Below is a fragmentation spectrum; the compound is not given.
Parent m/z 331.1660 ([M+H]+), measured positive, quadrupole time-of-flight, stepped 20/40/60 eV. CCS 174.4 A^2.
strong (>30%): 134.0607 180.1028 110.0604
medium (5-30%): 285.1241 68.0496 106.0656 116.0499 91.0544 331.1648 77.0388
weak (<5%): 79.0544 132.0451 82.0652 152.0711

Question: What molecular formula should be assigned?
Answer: C18H22N2O4
Question: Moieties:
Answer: ester, amide, benzene ring
Question: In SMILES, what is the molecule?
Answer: CCOC(=O)c1ccccc1N(C)C(=O)CCc1c(C)noc1C
